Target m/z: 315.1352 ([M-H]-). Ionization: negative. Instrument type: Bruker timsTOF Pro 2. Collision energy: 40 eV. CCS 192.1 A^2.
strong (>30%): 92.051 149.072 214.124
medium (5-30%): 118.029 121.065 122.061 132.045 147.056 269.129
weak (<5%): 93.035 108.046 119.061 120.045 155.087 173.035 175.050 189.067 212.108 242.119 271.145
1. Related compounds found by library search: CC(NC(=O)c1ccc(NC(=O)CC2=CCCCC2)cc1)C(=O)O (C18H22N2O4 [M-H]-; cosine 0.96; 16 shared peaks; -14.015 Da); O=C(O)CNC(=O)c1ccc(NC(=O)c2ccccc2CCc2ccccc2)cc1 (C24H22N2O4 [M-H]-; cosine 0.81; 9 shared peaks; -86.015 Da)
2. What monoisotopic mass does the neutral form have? 316.1423
3. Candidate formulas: C17H20N2O4 (+0.5 ppm), C14H27ClF2OS (-4.6 ppm), C8H25N6O3PS (-6.9 ppm), C7H19ClF2N10 (-8.2 ppm); 47 CHNOPSFCl formulas within 10 ppm
4. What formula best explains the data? C17H20N2O4
5. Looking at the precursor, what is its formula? C17H19N2O4-
6. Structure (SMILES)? O=C(O)CNC(=O)c1ccc(NC(=O)CC2=CCCCC2)cc1
